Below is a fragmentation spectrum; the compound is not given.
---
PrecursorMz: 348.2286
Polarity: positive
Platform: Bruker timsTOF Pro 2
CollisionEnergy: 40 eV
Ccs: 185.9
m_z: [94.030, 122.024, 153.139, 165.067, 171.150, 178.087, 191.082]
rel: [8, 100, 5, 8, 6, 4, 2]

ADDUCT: [M+H]+
NEUTRAL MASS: 347.2209
PRECURSOR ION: C19H30N3O3+
FRAGMENTS: 171.150 C9H19N2O+; 165.067 C8H9N2O2+; 153.139 C9H17N2+; 122.024 C6H4NO2+; 94.030 C5H4NO+
FORMULA: C19H29N3O3
RDBE: 7
GROUPS: amide; alcohol; tertiary amine; pyridine; piperazine
SMILES: CC(C)COc1ncccc1C(=O)N1CCN(C2CCCC2O)CC1
